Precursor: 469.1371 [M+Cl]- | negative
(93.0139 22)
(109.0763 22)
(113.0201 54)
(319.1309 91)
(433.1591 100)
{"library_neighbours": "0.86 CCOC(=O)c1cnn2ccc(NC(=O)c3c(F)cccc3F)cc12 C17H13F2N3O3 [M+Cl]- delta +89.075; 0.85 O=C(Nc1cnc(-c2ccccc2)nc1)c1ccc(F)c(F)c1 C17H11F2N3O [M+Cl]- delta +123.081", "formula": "C23H20F2N6O", "rdbe": "16", "smiles": "Cc1nn(-c2ccc(Nc3ccc(NC(=O)c4c(F)cccc4F)cc3)nn2)c(C)c1C", "instrument": "Orbitrap ID-X", "collision_energy": "merged NCE 15/20/60"}
